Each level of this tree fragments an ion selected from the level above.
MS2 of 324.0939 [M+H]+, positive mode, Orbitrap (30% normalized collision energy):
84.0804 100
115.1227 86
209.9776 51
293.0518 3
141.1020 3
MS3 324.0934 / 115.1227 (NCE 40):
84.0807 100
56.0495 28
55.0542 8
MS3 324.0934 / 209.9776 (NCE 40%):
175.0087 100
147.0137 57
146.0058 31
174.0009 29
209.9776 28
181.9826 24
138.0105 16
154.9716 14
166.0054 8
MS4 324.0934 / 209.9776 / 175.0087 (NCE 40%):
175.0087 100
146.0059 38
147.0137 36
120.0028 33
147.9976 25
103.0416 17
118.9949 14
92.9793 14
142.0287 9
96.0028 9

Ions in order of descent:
C15H19ClN3OS+, minus C9H4ClNOS gives C6H15N2+
C15H19ClN3OS+, minus C6H14N2 gives C9H5ClNOS+, minus Cl gives C9H5NOS+
Question: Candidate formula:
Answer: C15H18ClN3OS
Question: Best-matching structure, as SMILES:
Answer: CNC1CCCN(C(=O)c2c[nH]cc2-c2ccc(Cl)s2)C1
